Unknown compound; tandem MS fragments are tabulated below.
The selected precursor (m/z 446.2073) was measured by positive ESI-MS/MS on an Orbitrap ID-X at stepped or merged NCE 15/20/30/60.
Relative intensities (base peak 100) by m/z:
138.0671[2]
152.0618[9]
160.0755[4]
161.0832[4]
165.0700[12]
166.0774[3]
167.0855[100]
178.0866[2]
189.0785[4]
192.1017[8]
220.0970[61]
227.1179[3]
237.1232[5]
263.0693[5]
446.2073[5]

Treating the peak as [M+H]+ leaves a neutral of 446.2073 - 1.0073 = 445.2000 Da.
Candidate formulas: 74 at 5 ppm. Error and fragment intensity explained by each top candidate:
C26H27N3O4 -0.3 ppm, 100%
C21H28ClN7O2 +1.6 ppm, 100%
C19H27N9O2S -1.8 ppm, 100%
Equal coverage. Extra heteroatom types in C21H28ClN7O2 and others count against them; C26H27N3O4 stands (-0.3 ppm, RDBE 15).
Interpreting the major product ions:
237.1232 C12H17N2O3+, loss of C14H11NO
220.0970 C12H14NO3+, loss of C14H14N2O
192.1017 C11H14NO2+, loss of C15H14N2O2
167.0855 C13H11+, loss of C13H17N3O4
165.0700 C13H9+, loss of C13H19N3O4
Substructures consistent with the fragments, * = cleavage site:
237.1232 *NC1CC(=O)N(c2ccc(OC)c(OC)c2)C1
220.0970 *C1CC(=O)N(c2ccc(OC)c(OC)c2)C1
167.0855 *C(c1ccccc1)c1ccccc1
165.0700 *C(c1ccccc1)c1ccccc1
All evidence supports C26H27N3O4 with the connectivity C1(NC(=O)NC(c2ccccc2)c2ccccc2)CC(=O)N(c2ccc(OC)c(OC)c2)C1.
Stereoisomers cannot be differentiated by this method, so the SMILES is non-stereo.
